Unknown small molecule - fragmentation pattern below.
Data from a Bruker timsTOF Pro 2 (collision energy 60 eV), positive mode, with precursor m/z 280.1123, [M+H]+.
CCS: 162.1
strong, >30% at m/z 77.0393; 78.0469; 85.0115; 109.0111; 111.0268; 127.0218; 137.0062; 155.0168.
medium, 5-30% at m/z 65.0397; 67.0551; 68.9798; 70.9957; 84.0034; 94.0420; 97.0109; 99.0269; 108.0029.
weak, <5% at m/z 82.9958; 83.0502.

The [M+H]+ assignment implies a neutral mass of 280.1123 - 1.0073 = 279.1050 Da.
Elemental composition C13H17N3O2S (+3.1 ppm, RDBE 7), picked from 25 formulas within 10 ppm.
Consistent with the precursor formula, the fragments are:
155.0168 C7H7O2S+, loss of C6H11N3
137.0062 C7H5OS+, loss of C6H13N3O
127.0218 C6H7OS+, loss of C7H11N3O
111.0268 C6H7S+, loss of C7H11N3O2
109.0111 C6H5S+, loss of C7H13N3O2
99.0269 C5H7S+, loss of C8H11N3O2
85.0115 C4H5S+, loss of C9H13N3O2
Candidate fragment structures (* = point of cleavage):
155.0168 *Cc1cc(C(=O)O)sc1C
137.0062 *Cc1cc(C(*)=O)sc1C
127.0218 *C(=O)c1cc(*)c(C)s1
111.0268 *Cc1cc(*)sc1C
The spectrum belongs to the C13H17N3O2S compound C(Cn1cccn1)N(C)Cc1cc(C(=O)O)sc1C.
